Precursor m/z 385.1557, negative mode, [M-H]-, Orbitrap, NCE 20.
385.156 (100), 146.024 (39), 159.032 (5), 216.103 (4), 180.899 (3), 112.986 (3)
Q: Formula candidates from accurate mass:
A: C24H22N2O3 (-0.2 ppm), C20H26F3O2P (+1.9 ppm), C14H28F2N4O2S2 (+2.1 ppm), C18H28Cl2N4O (-2.7 ppm), C23H27ClO3 (-4.9 ppm); 54 CHNOPSFCl formulas within 5 ppm
Q: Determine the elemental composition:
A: C24H22N2O3
Q: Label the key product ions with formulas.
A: 216.103 C13H14NO2-, 159.032 C9H5NO2-, 146.024 C8H4NO2-
Q: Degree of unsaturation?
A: 15
Q: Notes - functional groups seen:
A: amide, imide, benzene ring
Q: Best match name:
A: 2-(1,3-dioxo-1,3-dihydro-2H-isoindol-2-yl)-4-methyl-N-(2-naphthyl)pentanamide
Q: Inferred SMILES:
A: c12ccccc1C(=O)N(C(CC(C)C)C(=O)Nc1ccc3ccccc3c1)C2=O
